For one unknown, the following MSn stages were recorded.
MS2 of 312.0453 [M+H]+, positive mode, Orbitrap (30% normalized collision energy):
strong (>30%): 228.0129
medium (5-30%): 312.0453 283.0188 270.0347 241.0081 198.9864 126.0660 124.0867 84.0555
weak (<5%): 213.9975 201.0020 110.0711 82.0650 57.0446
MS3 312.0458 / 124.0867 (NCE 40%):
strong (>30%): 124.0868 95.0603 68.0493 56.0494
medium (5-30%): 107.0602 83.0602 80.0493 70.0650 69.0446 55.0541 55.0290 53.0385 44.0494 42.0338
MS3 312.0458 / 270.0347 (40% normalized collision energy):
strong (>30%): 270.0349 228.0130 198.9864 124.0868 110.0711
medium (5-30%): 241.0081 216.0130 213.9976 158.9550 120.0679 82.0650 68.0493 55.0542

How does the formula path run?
C11H15BrN5O+, minus C5H5BrN2O gives C6H10N3+
C11H15BrN5O+, minus C2H2O gives C9H13BrN5+
Formula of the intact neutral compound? C11H14BrN5O. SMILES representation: Cc1nc(CN2CC(Cn3cc(Br)cn3)C2)no1.
